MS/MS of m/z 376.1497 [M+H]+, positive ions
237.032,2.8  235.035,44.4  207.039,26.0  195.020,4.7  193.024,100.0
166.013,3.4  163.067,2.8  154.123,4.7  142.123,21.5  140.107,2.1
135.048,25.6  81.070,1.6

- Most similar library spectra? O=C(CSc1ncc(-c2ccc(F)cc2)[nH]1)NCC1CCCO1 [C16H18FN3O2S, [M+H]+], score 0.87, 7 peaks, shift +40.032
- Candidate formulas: C19H19F6N (+0.7 ppm), C13H21F4N3O5 (+1.8 ppm), C19H22FN3O2S (+2.0 ppm), C18H21F4NO3 (-8.9 ppm), C13H27FNO8P (-9.1 ppm); 96 CHNOPSFCl formulas within 10 ppm
- Elemental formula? C19H22FN3O2S
- Can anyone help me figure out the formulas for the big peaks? 235.035 C11H8FN2OS+; 207.039 C10H8FN2S+; 193.024 C9H6FN2S+; 154.123 C9H16NO+; 142.123 C8H16NO+
- Structural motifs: amide; thioether; benzene ring; morpholine; imidazole; aryl fluoride
- What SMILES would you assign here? S(CC(=O)N1CCOC2CCCCC21)c1ncc(-c2ccc(F)cc2)[nH]1
- Instrument: Bruker timsTOF Pro 2
- Collision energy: 40 eV
- CCS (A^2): 194.0
